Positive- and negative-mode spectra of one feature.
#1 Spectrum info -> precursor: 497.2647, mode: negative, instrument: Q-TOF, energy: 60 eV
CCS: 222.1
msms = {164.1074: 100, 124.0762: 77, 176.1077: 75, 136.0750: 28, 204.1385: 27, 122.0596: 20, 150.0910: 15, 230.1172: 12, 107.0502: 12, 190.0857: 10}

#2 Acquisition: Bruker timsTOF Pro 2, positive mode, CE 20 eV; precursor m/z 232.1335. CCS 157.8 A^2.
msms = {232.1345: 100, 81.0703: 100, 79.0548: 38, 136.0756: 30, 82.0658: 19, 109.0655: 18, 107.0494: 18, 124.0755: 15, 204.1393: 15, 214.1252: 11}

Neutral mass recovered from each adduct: 249.1360 from 497.2647 as [2M-H]-; 249.1368 from 232.1335 as [M+H-H2O]+.
Q: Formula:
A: C14H19NO3
Q: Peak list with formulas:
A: from the [M+H-H2O]+ precursor, 136.0756 C8H10NO+, 109.0655 C7H9O+, 82.0658 C5H8N+, 81.0703 C6H9+, 79.0548 C6H7+
Q: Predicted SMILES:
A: C=C1CC(C)(C(=O)NC2CC2C2CC2C(=O)O)C1
